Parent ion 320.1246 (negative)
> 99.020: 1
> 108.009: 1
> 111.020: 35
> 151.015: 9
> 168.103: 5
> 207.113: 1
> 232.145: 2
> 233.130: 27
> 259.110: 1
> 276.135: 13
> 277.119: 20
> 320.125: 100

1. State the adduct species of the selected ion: [M-H]-
2. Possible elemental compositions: C15H19N3O5 (-1.9 ppm), C18H21ClFNO (+7.2 ppm), C17H21FNO2P (+7.7 ppm); 40 CHNOPSFCl formulas within 10 ppm
3. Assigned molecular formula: C15H19N3O5
4. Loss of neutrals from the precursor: CO2 (carbon dioxide) to 276.135
5. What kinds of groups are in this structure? carboxylic acid; amide; pyrrolidine; pyrimidine
6. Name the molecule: 1-[2-(2,4-dioxo-1,2,3,4-tetrahydropyrimidin-1-yl)acetyl]-octahydro-1H-indole-2-carboxylic acid
7. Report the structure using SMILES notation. O=C(O)C1CC2CCCCC2N1C(=O)Cn1ccc(=O)[nH]c1=O
8. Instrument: Bruker timsTOF Pro 2
9. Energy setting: 20 eV
10. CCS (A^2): 175.8
